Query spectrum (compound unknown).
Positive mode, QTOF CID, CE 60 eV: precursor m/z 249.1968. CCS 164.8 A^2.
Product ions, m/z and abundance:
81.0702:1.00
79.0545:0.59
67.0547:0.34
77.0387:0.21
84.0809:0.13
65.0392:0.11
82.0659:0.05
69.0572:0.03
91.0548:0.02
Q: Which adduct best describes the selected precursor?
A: [M+H-H2O]+
Q: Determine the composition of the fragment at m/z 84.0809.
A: C5H10N+
Q: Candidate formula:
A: C15H26N2O2
Q: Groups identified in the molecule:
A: alcohol, urea
Q: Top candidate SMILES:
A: O=C(NCC1(CO)CC1)NC1CC1C1CCCCC1
